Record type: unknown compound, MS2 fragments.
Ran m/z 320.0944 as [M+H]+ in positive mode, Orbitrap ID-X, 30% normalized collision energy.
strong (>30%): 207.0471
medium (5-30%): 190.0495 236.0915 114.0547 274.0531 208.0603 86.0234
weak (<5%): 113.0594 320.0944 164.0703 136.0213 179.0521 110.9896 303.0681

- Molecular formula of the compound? C16H17NO4S
- Putative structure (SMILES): C12=C(C(=O)CCC1)C(c1cccs1)C(C(=O)OCC)=C(N)O2
